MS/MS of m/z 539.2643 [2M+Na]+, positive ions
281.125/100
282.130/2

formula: C15H18N2O2
instrument: Bruker timsTOF Pro 2
collision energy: stepped 20/40/60 eV
ccs: 288.1
